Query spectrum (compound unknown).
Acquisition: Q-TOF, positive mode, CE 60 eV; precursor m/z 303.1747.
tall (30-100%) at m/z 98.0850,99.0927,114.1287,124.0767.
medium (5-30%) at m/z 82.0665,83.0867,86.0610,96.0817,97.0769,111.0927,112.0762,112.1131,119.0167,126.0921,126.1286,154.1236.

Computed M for [M+H]+: 303.1747 - 1.0073 = 302.1674
The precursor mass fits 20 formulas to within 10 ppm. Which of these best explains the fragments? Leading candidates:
C12H20F2N6O +2.5 ppm, 95%
C14H26N2O3S +3.3 ppm, 95%
C11H22N6O4 -9.4 ppm, 93%
Explained-intensity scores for C14H26N2O3S and C12H20F2N6O are indistinguishable; the molecular formula is C14H26N2O3S (+3.3 ppm, RDBE 3).
Peak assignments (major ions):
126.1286 C8H16N+, loss of C6H11NO3S
124.0767 C7H10NO+, loss of C7H17NO2S
114.1287 C7H16N+, loss of C7H11NO3S
99.0927 C5H11N2+, loss of C9H16O3S
98.0850 C5H10N2+, loss of C9H17O3S
97.0769 C5H9N2+, loss of C9H18O3S
96.0817 C6H10N+, loss of C8H17NO3S
83.0867 C6H11+, loss of C8H16N2O3S
82.0665 C5H8N+, loss of C9H19NO3S
Likely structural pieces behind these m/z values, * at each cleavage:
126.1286 *CN(C)CC(*)CC(C)C
114.1287 *C(CC(C)C)CN(*)C
99.0927 *C1CN(C)CCN1*
98.0850 *C1CN(C)CCN1*
Annotated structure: 3-{2-[4-methyl-2-(2-methylpropyl)piperazin-1-yl]-2-oxoethyl}-1lambda6-thietane-1,1-dione (C14H26N2O3S), C1(CC(=O)N2CCN(C)CC2CC(C)C)CS(=O)(=O)C1
